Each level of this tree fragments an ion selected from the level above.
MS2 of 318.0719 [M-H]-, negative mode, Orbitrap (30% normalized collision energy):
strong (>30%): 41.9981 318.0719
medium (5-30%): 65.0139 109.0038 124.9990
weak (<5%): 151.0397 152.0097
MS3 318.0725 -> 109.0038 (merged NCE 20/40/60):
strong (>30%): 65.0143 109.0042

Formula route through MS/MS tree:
C14H12N3O6- -(C10H11NO4)-> C4HN2O2-
Give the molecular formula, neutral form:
C14H13N3O6
Compound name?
S.pombe lumazine synthase-IN-1
Which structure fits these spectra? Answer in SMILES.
COc1ccc(C=Cc2[nH]c(=O)[nH]c(=O)c2[N+](=O)[O-])cc1OC
